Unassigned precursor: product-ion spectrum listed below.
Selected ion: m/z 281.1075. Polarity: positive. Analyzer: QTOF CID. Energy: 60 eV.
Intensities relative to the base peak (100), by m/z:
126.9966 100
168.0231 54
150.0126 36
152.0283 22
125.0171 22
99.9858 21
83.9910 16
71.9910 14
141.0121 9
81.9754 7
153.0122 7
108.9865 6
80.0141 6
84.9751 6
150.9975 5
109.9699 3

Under [M+H]+, neutral M equals 281.1075 - 1.0073 = 280.1002 Da.
For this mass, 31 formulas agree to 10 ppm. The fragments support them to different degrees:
C9H17FN4O3S -1.1 ppm, 62%
C12H16N4O2S +3.0 ppm, 97%
C11H18ClFN2O3 +4.4 ppm, 77%
C10H18FN2O4P +5.0 ppm, 77%
C7H17ClN8S +6.0 ppm, 81%
best_formula=C12H16N4O2S ppm_error=+3.0 rdbe=7
Main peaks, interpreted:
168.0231 C6H6N3OS+, loss of C6H11NO
152.0283 C6H6N3S+, loss of C6H11NO2
150.9975 C6H3N2OS+, loss of C6H14N2O
150.0126 C6H4N3S+, loss of C6H13NO2
Matched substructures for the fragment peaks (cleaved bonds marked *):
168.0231 *n1cnc2snc(C)c2c1=O
Correct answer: CCC(C)NC(=O)Cn1cnc2snc(C)c2c1=O with formula C12H16N4O2S
